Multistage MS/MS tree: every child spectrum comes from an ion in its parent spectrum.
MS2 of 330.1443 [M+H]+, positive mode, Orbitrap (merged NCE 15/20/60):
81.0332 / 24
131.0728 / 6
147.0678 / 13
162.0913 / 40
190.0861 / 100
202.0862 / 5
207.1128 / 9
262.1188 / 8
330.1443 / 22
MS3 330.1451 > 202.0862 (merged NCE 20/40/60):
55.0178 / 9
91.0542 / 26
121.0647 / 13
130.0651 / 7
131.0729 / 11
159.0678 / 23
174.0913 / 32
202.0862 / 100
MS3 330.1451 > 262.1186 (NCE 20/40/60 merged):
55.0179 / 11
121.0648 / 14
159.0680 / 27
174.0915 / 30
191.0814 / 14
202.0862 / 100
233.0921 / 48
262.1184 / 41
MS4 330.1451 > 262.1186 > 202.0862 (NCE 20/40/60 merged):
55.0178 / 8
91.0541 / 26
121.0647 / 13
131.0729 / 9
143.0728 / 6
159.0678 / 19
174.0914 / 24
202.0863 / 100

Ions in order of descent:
C17H20N3O4+ -(C4H4O)-> C13H16N3O3+ -(CH4N2O)-> C12H12NO2+
Suggest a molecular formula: C17H19N3O4. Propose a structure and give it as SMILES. COc1cccc(N2CC(NC(=O)NCc3ccco3)CC2=O)c1.
